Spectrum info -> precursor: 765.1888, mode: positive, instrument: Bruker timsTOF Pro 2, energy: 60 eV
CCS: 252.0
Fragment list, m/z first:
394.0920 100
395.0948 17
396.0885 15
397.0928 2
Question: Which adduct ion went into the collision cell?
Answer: [2M+Na]+
Question: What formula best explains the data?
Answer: C17H17ClF3N3O
